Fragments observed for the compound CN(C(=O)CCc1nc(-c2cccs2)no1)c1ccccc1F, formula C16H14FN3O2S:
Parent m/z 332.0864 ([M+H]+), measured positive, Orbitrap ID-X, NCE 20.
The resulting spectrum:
{[126.0713,2], [179.0275,12], [180.0821,3], [207.0226,6], [208.0770,100]}
